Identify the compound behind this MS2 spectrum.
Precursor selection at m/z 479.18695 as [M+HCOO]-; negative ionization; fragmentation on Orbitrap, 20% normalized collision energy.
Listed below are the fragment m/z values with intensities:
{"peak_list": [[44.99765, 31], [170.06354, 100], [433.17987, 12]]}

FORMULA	C23H26N6OS
SMILES	Cc1ccc(-c2cc3c4nnc(SCC(=O)NC5CCCCC5)n4ccn3n2)cc1C
NAME	N-CYCLOHEXYL-2-{[9-(3,4-DIMETHYLPHENYL)PYRAZOLO[1,5-A][1,2,4]TRIAZOLO[3,4-C]PYRAZIN-3-YL]SULFANYL}ACETAMIDE
